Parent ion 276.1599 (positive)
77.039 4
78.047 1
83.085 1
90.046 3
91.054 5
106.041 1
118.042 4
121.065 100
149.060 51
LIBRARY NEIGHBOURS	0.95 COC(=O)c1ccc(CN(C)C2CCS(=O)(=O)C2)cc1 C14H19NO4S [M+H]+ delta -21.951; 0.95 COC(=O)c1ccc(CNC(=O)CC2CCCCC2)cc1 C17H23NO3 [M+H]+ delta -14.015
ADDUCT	[M+H]+
CANDIDATE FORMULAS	C9H21N7OS (-0.7 ppm), C16H21NO3 (+1.7 ppm), C13H22FNO4 (-2.4 ppm), C14H23F2NS (+2.5 ppm), C10H22N5O2P (+5.5 ppm); 9 CHNOPSFCl formulas within 10 ppm
FORMULA	C16H21NO3
SMILES	COC(=O)c1ccc(CNC(=O)CC2CCCC2)cc1
INSTRUMENT	Bruker timsTOF Pro 2
COLLISION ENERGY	40 eV
CCS	175.4
